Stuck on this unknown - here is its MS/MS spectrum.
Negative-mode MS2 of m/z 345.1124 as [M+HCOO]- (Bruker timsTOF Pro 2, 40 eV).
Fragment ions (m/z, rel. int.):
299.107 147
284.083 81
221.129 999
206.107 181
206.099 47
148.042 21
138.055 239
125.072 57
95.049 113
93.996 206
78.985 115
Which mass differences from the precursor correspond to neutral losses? CH2O2 (formic acid from the adduct) to 299.107. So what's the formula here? C13H20N2O4S. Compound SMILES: C1C(CNC(=O)c2c(C)coc2C)CCN1S(C)(=O)=O.
